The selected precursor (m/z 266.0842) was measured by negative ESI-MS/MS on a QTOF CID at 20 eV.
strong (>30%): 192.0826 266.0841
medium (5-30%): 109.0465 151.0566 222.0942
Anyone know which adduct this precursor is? [M-H]-. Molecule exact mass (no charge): 267.0907. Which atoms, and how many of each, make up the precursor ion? C13H13FNO4-. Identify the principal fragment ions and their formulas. 222.0942 C12H13FNO2-; 192.0826 C11H11FNO-; 109.0465 C7H6F-. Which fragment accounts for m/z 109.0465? C7H6F-. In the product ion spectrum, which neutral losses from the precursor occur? CO2 (carbon dioxide) to 222.0942. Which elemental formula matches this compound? C13H14FNO4. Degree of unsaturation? 7. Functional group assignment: carboxylic acid; amide; benzene ring; aryl fluoride. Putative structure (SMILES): c1(C)c(F)cccc1C(=O)NC1(C(=O)O)CCOC1.
